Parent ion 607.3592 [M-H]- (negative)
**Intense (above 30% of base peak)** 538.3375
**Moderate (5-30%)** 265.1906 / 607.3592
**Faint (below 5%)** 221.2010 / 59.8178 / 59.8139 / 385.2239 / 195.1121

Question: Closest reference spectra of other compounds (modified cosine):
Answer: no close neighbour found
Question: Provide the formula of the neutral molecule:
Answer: C33H48N6O5
Question: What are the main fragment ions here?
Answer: 538.3375 C30H44N5O4-
Question: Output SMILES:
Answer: CCC(C)C(NC(=O)C(CC1CCCCC1)NC(=O)c1ccno1)C(=O)NCc1cccc(C(=O)N2CCC(CN)CC2)c1
Question: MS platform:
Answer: Orbitrap ID-X
Question: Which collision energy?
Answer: 30% (normalized)
